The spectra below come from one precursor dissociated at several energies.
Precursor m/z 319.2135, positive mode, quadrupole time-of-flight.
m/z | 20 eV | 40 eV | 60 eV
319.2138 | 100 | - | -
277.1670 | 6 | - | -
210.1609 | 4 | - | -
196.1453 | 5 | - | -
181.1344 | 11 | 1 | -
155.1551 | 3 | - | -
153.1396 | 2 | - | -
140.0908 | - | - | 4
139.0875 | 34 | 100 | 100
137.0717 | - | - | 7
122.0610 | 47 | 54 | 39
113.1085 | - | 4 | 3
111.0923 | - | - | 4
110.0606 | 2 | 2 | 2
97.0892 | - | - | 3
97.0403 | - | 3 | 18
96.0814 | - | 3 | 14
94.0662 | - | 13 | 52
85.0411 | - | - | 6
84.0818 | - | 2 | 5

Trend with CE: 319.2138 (C17H27N4O2+) dominant early, 139.0875 (C7H11N2O+) dominant late.
Adduct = [M+H]+
Fragments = 181.1344 C10H17N2O+; 139.0875 C7H11N2O+; 122.0610 C7H8NO+; 97.0403 C4H5N2O+; 96.0814 C6H10N+; 94.0662 C6H8N+
Formula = C17H26N4O2
Smiles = CC1CC(N2CCCC2)CN1C(=O)NCc1cnc(C2CC2)o1
